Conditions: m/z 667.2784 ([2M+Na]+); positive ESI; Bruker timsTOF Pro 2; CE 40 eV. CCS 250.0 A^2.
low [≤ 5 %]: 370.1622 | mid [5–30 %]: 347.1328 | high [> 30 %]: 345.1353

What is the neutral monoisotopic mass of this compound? 322.1448. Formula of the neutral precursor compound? C17H23ClN2O2. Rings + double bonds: 7.
